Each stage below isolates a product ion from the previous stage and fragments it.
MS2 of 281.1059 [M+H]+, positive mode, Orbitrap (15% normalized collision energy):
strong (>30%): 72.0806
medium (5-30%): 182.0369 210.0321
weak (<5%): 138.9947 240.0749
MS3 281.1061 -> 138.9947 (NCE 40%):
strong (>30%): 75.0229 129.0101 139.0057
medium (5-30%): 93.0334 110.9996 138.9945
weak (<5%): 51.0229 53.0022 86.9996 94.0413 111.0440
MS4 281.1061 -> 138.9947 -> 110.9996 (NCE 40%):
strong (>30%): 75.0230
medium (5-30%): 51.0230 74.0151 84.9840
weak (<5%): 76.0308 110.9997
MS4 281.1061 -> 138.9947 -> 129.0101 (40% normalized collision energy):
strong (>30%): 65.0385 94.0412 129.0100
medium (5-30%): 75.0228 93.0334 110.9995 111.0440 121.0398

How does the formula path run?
C14H18ClN2O2+ -(C7H14N2O)-> C7H4ClO+ -(CO)-> C6H4Cl+
{"formula": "C14H17ClN2O2", "smiles": "CC(NC(=O)c1ccc(Cl)cc1)C(=O)N1CCCC1"}
